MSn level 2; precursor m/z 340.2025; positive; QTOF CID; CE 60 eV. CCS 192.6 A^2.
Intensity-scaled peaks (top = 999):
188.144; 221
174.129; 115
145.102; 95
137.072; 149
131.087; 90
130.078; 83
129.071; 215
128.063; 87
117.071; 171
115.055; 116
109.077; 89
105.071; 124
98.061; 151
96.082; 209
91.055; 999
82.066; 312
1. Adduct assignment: [M+H]+
2. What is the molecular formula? C20H25N3O2
3. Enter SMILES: Cc1ncn(CC(=O)N2CCC(Cc3ccccc3)CC2)c(=O)c1C
4. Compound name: 3-[2-(4-benzylpiperidin-1-yl)-2-oxoethyl]-5,6-dimethyl-3,4-dihydropyrimidin-4-one
